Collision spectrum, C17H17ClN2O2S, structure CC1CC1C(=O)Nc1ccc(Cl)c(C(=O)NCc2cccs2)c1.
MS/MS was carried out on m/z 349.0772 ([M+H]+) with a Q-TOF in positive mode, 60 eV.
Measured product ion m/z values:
>30% at m/z 97.011 [C5H5S+].
5-30% at m/z 83.049 [C5H7O+], 126.011 [C6H5ClN+], 154.006 [C7H5ClNO+].
<5% at m/z 179.985 [C8H3ClNO2+].
